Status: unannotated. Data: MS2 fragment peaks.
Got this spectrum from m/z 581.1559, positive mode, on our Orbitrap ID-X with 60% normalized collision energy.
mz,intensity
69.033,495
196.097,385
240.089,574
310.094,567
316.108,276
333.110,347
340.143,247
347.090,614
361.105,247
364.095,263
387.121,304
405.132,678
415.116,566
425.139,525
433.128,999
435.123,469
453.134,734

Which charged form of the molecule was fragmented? [M+H]+
Elemental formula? C23H26FN6O9P
Which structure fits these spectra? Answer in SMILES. COc1cc(Nc2ncc(F)c(Nc3ccc4c(n3)N(COP(=O)(O)O)C(=O)C(C)(C)O4)n2)cc(OC)c1OC
Substance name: Fostamatinib
